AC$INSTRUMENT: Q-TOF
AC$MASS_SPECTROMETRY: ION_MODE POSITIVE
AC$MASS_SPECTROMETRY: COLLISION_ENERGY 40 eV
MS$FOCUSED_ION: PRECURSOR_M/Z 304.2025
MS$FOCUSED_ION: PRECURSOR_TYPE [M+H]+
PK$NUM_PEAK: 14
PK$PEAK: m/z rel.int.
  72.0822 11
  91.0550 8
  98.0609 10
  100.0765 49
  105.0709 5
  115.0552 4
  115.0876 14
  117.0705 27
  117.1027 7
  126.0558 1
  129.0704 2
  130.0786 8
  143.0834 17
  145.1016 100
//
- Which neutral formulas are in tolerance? C10H25N9S (-0.5 ppm), C17H25N3O2 (+1.8 ppm), C14H26FN3O3 (-2.0 ppm), C12H26ClN7 (+4.6 ppm), C10H22FN9O (+6.9 ppm); 10 CHNOPSFCl formulas within 10 ppm
- Anyone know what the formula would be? C17H25N3O2
- Which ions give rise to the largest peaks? 145.1016 C11H13+, 117.0705 C9H9+, 100.0765 C5H10NO+
- What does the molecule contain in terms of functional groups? amide, urea, benzene ring
- Predicted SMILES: CC(C)(CNC(=O)NC1CCCCc2ccccc21)C(N)=O
